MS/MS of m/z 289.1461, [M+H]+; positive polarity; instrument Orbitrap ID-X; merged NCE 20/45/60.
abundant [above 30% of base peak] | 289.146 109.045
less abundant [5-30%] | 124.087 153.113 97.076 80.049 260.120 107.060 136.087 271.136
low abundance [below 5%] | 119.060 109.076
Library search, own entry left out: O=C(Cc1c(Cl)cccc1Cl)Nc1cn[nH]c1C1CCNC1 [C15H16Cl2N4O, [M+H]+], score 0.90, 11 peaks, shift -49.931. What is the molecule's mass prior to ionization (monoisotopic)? 288.1386. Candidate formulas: C7H19ClF2N8 (-0.4 ppm), C15H17FN4O (+0.6 ppm), C11H22F2O6 (+1.3 ppm), C12H18F2N4O2 (-3.3 ppm); 9 CHNOPSFCl formulas within 5 ppm. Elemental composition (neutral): C15H17FN4O. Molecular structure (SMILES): O=C(Cc1cccc(F)c1)Nc1cn[nH]c1C1CCNC1. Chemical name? 2-(3-fluorophenyl)-N-[5-(pyrrolidin-3-yl)-1H-pyrazol-4-yl]acetamide.
